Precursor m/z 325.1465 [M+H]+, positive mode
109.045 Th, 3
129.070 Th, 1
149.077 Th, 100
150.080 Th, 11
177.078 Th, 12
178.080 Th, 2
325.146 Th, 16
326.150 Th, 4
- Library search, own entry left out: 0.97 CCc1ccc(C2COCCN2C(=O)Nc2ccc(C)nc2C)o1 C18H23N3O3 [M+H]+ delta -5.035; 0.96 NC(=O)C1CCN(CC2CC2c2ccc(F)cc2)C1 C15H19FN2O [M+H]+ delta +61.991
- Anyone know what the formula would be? C18H17FN4O
- Major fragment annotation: 177.078 C8H9N4O+; 149.077 C10H10F+
- Which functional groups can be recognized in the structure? amide; benzene ring; imidazole; aryl fluoride
- Assigned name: N-[cyclopropyl(4-fluorophenyl)methyl]-N-methylimidazo[1,2-a]pyrazine-8-carboxamide
- Elucidated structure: CN(C(=O)c1nccn2ccnc12)C(c1ccc(F)cc1)C1CC1
- Instrument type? Bruker timsTOF Pro 2
- CE: 20 eV
- CCS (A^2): 170.1
